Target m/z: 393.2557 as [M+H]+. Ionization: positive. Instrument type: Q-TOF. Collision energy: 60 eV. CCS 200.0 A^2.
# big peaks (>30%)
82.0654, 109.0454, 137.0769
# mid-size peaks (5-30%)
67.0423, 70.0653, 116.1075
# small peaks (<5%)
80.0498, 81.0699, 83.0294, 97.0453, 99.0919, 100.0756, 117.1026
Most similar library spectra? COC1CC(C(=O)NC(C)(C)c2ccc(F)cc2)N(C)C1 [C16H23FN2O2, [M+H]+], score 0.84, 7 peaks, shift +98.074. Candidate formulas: C22H33FN2O3 (+2.3 ppm), C14H32N8O5 (-2.9 ppm), C12H31F3N8O3 (+3.3 ppm), C20H32F4N2O (+8.5 ppm), C18H36N2O7 (-9.8 ppm); 37 CHNOPSFCl formulas within 10 ppm. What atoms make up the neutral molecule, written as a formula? C22H33FN2O3. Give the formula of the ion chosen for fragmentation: C22H34FN2O3+. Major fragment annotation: 137.0769 C9H10F+; 109.0454 C7H6F+; 82.0654 C5H8N+. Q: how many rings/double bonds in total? 7. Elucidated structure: CC(C)CCC(=O)NCC1(O)CCN(C(=O)CC(C)(C)c2ccc(F)cc2)C1.
